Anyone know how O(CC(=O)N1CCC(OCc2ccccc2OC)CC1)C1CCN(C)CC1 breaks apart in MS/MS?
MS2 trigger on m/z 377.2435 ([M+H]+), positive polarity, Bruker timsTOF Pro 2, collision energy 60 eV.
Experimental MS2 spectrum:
70.066 19
77.039 3
82.066 2
83.073 5
91.055 100
93.071 10
96.081 7
98.097 68
121.065 36
255.172 3
CCS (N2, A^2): 196.2
